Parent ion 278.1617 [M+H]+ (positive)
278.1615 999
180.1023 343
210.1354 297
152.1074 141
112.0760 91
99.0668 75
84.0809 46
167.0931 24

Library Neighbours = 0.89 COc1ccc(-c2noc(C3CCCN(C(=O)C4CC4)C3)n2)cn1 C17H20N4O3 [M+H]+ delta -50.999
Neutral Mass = 277.1539
Formula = C13H19N5O2
Fragments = 210.1354 C9H16N5O+, 180.1023 C10H14NO2+, 152.1074 C9H14NO+
Diagnostic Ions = 84.0809 = tetrahydropyridinium (piperidine type)
Smiles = Cn1ncnc1NC(=O)C1CCCN(C(=O)C2CC2)C1
Instrument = Bruker timsTOF Pro 2
Collision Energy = 20 eV
Ccs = 159.5
